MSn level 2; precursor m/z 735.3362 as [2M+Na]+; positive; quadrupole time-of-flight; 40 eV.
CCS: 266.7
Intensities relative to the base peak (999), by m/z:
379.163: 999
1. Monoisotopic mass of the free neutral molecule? 356.1736
2. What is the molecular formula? C20H24N2O4
